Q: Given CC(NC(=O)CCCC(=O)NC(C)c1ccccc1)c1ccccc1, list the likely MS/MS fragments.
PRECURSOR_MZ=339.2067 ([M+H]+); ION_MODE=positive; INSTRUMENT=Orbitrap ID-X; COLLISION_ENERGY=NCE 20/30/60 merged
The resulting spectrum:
strong (>30%): 86.0597 105.0695 114.0546 218.1176
medium (5-30%): 131.0813 235.1443 339.2069
weak (<5%): 79.0539
